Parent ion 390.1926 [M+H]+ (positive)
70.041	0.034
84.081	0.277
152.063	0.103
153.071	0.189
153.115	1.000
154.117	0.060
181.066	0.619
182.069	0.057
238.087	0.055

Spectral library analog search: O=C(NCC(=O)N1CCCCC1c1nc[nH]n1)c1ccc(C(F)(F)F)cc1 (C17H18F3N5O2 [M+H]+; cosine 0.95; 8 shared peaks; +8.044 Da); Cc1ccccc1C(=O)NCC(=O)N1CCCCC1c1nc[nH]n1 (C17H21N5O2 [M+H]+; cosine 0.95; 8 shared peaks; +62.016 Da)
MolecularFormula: C22H23N5O2
Assign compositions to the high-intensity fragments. 181.066 C13H9O+, 153.115 C7H13N4+, 84.081 C5H10N+
Annotation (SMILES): O=C(NCC(=O)N1CCCCC1c1nc[nH]n1)c1ccc(-c2ccccc2)cc1
Instrument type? Bruker timsTOF Pro 2
Energy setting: stepped 20/40/60 eV
Collision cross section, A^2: 202.4
